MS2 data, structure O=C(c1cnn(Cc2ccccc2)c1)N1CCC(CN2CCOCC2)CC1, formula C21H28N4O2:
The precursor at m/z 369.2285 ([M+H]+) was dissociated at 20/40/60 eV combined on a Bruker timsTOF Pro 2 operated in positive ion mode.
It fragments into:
369.229 57
282.161 9
185.072 73
91.055 100
